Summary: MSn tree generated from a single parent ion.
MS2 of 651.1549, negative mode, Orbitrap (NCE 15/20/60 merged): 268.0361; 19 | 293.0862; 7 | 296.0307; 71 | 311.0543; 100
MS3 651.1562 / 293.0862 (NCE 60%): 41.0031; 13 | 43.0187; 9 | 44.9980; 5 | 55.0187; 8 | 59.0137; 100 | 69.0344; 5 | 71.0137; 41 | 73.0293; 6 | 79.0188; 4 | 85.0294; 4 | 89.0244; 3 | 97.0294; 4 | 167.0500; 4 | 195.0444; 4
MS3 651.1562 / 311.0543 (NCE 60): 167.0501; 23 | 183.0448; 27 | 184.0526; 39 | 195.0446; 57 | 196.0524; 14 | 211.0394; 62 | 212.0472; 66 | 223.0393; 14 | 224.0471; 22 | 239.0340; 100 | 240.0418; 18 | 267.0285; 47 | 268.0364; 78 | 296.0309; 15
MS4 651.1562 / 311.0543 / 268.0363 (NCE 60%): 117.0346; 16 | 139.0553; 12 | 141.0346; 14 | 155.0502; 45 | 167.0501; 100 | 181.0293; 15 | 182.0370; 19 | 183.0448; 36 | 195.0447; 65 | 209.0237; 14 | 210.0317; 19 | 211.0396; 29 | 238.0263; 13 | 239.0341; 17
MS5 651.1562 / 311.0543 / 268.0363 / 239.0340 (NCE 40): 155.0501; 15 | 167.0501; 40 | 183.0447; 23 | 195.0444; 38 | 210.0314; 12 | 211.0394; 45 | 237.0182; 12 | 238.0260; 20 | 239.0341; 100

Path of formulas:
C29H31O17-, minus C18H14O8 gives C11H17O9-
C29H31O17-, minus C12H20O11 gives C17H11O6-, minus C2H3O gives C15H8O5-, minus CHO gives C14H7O4-
ADDUCT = [M+HCOO]-
FORMULA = C28H30O15
SMILES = COc1cc2c(=O)c(-c3ccc4c(c3)OCO4)coc2cc1OC1OC(COC2OCC(O)(CO)C2O)C(O)C(O)C1O
